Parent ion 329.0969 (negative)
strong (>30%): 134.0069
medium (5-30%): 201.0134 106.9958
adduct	[M-H]-
neutral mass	330.1038
formula	C17H18N2O3S
smiles	O=C(O)C1CC2CCCCC2N1C(=O)c1ccc2ncsc2c1
instrument	Bruker timsTOF Pro 2
collision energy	60 eV
ccs	179.4
